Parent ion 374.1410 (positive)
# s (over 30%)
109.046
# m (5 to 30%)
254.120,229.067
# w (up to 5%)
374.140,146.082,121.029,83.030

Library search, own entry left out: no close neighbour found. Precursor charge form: [M+H]+. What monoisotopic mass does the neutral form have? 373.1326. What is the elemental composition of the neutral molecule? C20H20FNO5. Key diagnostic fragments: 109.046 = fluorobenzyl. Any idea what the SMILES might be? O=C(O)CC1CN(C(=O)c2ccccc2OCc2ccc(F)cc2)CCO1. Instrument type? Bruker timsTOF Pro 2. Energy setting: 20 eV.
